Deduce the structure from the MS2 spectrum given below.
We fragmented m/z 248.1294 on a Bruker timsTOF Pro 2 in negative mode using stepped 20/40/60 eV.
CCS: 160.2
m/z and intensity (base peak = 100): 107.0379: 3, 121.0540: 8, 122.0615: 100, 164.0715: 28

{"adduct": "[M-H]-", "precursor_ion": "C14H18NO3-", "formula": "C14H19NO3", "groups": "amide; phenol; alcohol; benzene ring", "smiles": "Cc1cccc(NC(=O)CC2(O)CCCC2)c1O"}
